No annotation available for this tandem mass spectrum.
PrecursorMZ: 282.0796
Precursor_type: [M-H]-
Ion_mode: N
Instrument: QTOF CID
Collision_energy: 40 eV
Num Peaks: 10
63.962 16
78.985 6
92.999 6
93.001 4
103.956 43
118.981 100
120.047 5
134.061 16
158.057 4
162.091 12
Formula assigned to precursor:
C13H16NO4S-
For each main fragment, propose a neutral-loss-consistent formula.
134.061 C8H8NO-, 118.981 C3H3O3S-, 103.956 C2O3S-
Which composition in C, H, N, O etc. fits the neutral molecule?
C13H17NO4S
Give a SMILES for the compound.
CC1CCN(C(=O)CS(C)(=O)=O)c2c(O)cccc21
